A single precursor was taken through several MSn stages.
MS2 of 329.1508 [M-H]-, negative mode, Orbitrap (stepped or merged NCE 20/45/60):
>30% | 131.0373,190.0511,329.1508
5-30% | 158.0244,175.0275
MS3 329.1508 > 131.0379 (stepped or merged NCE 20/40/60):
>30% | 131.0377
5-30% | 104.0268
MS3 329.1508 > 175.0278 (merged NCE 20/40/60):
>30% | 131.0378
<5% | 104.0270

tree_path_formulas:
C18H21N2O4- -(C10H16NO3)-> C8H5NO-
C18H21N2O4- -(C9H16NO)-> C9H5NO3-
Candidate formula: C18H22N2O4
Structure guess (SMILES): COC(=O)c1cc2cc(NC(=O)CCC3CCNCC3)ccc2o1
